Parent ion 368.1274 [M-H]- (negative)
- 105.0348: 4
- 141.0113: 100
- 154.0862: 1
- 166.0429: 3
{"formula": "C18H24ClNO5", "precursor_ion": "C18H23ClNO5-", "fragments": "141.0113 C7H6ClO-, 105.0348 C7H5O-", "smiles": "Cc1ccc(Cl)c(OC(C)C(=O)N(CCC(=O)O)C2CCOCC2)c1", "instrument": "Bruker timsTOF Pro 2", "collision_energy": "60 eV", "ccs": "187.4"}
